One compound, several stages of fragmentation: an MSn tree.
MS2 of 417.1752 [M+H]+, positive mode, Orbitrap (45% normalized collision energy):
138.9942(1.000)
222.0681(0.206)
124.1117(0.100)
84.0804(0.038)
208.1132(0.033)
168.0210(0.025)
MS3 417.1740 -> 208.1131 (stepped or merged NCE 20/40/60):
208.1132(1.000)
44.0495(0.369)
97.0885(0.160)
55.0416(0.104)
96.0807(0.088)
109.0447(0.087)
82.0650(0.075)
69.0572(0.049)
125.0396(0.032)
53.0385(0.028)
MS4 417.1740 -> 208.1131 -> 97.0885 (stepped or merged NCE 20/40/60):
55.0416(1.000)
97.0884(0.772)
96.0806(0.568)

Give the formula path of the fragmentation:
C23H27ClFN2O2+ -(C11H12ClNO)-> C12H15FNO+ -(C6H4FO)-> C6H11N+
What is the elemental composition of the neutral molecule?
C23H26ClFN2O2
Structural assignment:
O=C(c1ccc(Cl)cc1)N1CCC(N2CCC(Oc3ccccc3F)CC2)CC1
